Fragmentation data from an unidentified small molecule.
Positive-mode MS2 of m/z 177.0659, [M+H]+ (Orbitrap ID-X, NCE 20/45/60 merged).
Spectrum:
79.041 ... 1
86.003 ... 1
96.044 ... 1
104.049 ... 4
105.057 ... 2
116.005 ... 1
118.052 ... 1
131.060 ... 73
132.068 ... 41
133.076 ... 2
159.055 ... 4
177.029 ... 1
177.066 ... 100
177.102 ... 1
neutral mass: 176.0586
precursor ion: C9H9N2O2+
fragments: 159.055 C9H7N2O+; 132.068 C8H8N2+; 131.060 C8H7N2+
neutral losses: H2O (water) to 159.055, CH2O2 (formic acid (or H2O + CO)) to 131.060
formula: C9H8N2O2
rdbe: 7
groups: carboxylic acid, pyridine
smiles: O=C(O)Cc1c[nH]c2cnccc12
